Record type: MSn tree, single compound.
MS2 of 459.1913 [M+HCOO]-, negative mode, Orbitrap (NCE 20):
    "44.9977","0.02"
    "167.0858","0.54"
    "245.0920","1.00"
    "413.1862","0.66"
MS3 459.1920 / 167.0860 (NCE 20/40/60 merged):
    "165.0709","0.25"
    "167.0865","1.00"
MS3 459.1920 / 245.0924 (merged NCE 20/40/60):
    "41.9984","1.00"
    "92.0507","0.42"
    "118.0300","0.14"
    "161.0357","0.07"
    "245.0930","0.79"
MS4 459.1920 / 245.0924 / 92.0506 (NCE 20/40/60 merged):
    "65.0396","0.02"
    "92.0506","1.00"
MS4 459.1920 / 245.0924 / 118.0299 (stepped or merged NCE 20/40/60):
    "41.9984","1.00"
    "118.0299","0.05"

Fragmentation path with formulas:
C27H27N2O5-, minus C14H16N2O5 gives C13H11-
C27H27N2O5-, minus C14H14O2 gives C13H13N2O3-, minus C7H7NO3 gives C6H6N-
C27H27N2O5-, minus C14H14O2 gives C13H13N2O3-, minus C6H9NO2 gives C7H4NO-
Q: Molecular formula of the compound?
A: C26H26N2O3
Q: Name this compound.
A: 3-[(diphenylacetyl)amino]-N-(tetrahydro-2-furanylmethyl)benzamide
Q: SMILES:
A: O=C(NCC1CCCO1)c1cccc(NC(=O)C(c2ccccc2)c2ccccc2)c1
